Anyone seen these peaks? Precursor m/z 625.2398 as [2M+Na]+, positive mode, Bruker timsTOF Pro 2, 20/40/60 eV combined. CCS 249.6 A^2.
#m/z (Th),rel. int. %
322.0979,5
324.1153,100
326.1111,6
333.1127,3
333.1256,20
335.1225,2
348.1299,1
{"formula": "C16H19N3OS"}
